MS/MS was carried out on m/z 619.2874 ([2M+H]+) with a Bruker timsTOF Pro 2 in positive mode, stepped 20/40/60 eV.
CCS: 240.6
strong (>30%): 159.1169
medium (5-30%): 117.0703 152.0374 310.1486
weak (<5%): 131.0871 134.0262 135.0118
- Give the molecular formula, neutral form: C16H23NO3S
- Fragmentation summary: 310.1486 C16H24NO3S+; 159.1169 C12H15+; 152.0374 C4H10NO3S+
- Proposed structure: c1cc2c(cc1C(C)NC(=O)CS(=O)CCO)CCCC2
